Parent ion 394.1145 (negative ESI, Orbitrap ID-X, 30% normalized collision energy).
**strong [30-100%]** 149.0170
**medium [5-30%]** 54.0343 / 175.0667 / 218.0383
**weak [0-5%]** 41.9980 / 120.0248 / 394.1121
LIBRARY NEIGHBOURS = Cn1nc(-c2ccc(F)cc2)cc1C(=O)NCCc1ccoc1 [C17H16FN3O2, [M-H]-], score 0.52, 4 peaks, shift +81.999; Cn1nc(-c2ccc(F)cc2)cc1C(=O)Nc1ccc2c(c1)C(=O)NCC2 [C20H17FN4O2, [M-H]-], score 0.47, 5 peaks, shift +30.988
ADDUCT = [M-H]-
FORMULA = C20H18FN5OS
FRAGMENTS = 218.0383 C10H8N3OS-; 54.0343 C3H4N-
SMILES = c1(-c2cc(C(=O)NCCn3ccc(-c4ccsc4)n3)n(C)n2)ccc(F)cc1
